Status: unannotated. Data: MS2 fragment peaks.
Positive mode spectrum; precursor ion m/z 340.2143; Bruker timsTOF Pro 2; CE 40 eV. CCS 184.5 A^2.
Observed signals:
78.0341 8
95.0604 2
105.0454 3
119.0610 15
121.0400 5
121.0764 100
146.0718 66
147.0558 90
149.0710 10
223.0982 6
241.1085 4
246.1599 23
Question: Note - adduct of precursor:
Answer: [M+H]+
Question: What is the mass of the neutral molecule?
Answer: 339.2059
Question: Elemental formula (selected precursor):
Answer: C19H26N5O+
Question: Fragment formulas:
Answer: 147.0558 C8H7N2O+; 146.0718 C8H8N3+; 121.0764 C7H9N2+
Question: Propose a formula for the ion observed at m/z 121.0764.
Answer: C7H9N2+
Question: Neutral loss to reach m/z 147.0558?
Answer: C11H19N3
Question: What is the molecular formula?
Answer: C19H25N5O
Question: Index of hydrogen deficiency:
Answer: 10
Question: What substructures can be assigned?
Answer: amide; aniline nitrogen; pyridine; piperidine
Question: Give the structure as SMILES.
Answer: CC1CCN(C(=O)c2cccnc2NCCNc2ccccn2)CC1
